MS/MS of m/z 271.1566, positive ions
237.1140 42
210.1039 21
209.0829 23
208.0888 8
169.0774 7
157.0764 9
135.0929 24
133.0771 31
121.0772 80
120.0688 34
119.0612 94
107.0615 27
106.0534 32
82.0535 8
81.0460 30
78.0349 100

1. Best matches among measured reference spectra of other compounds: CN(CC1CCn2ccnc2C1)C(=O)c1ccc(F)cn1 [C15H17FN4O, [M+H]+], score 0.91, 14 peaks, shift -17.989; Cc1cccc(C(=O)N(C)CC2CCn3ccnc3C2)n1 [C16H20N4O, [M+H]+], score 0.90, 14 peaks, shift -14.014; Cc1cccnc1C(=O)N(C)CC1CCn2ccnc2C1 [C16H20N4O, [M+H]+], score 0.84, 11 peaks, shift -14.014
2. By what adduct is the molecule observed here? [M+H]+
3. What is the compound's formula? C15H18N4O
4. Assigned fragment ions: 237.1140 C14H13N4+, 121.0772 C7H9N2+, 120.0688 C7H8N2+, 119.0612 C7H7N2+, 78.0349 C5H4N+
5. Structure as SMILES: CN(CC1CCn2ccnc2C1)C(=O)c1ccccn1
6. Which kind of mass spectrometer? Bruker timsTOF Pro 2
7. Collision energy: 60 eV
